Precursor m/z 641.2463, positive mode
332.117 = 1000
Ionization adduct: [2M+Na]+. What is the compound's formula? C18H16FN3O. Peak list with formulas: 332.117 C18H16FN3NaO+. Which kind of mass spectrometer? Bruker timsTOF Pro 2. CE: stepped 20/40/60 eV. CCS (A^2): 255.4.
